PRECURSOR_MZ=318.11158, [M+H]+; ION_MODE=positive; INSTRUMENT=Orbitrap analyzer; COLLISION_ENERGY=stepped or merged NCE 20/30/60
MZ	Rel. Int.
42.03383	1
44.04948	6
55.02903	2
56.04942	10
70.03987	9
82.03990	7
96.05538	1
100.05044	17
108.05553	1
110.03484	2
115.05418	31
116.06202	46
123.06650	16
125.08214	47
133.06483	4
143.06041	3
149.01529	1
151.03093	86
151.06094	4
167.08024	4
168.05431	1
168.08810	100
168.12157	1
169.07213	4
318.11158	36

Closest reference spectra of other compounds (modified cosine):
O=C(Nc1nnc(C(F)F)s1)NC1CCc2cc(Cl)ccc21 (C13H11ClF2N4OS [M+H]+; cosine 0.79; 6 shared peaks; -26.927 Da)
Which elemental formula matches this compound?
C15H16ClN5O
Can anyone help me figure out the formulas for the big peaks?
168.08810 C6H10N5O+, 151.03093 C9H8Cl+, 125.08214 C5H9N4+, 123.06650 C5H7N4+, 116.06202 C9H8+, 115.05418 C9H7+, 70.03987 C2H4N3+, 56.04942 C3H6N+
Any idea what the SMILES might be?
O=C(NC1CCc2c(Cl)cccc21)N1CCn2cnnc2C1
